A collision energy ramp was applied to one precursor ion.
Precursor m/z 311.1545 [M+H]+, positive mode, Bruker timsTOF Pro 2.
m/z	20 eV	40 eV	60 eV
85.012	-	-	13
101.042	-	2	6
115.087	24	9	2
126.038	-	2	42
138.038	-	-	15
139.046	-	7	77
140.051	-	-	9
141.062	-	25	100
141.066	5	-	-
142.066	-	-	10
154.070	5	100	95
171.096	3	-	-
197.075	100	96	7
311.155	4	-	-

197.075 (C9H13N2OS+) is most intense at low collision energy but is overtaken by 141.062 (C7H11NS+) at high collision energy.
Question: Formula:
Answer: C14H22N4O2S
Question: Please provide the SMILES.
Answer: CCc1nc(CCNC(=O)N2CC(NC(C)=O)C2)sc1C
